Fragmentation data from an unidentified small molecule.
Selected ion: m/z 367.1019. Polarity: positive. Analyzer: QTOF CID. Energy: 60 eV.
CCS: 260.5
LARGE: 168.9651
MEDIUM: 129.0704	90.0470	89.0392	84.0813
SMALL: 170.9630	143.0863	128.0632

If [M+H]+ is correct, the neutral compound is 367.1019 - 1.0073 = 366.0946 Da.
The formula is C17H23BrN2O2 (+0.9 ppm, RDBE 7).
Breaking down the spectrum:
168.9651 C7H6Br+, loss of C10H18N2O2
143.0863 C11H11+, loss of C6H13BrN2O2
84.0813 C5H10N+, loss of C12H14BrNO2
Record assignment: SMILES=N1(C(=O)NC(c2ccc(Br)cc2)C2CCC2)CCC(C)(O)C1; formula=C17H23BrN2O2
